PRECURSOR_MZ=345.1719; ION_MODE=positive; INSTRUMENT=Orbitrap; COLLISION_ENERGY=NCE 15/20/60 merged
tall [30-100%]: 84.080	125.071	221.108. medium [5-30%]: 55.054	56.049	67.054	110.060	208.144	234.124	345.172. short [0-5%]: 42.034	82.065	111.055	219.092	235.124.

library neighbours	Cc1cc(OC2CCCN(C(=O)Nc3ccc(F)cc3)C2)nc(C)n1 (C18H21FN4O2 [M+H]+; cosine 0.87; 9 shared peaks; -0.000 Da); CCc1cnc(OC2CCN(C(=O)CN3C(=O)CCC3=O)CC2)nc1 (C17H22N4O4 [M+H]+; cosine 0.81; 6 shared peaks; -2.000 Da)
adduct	[M+H]+
formula	C18H21FN4O2
precursor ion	C18H22FN4O2+
diagnostic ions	84.080 = tetrahydropyridinium (piperidine type)
smiles	CCc1cnc(OC2CCN(C(=O)Nc3ccccc3F)CC2)nc1
